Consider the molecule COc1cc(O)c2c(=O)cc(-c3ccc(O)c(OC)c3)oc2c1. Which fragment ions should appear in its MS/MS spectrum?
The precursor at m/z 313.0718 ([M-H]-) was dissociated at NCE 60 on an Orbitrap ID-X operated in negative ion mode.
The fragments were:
<peaks>
mz:255.0288 height:100 annotation:C14H7O5-
mz:268.0368 height:4 annotation:C15H8O5-
mz:269.0443 height:27 annotation:C15H9O5-
mz:281.0444 height:3 annotation:C16H9O5-
mz:283.0237 height:26 annotation:C15H7O6-
mz:297.0394 height:52 annotation:C16H9O6-
</peaks>
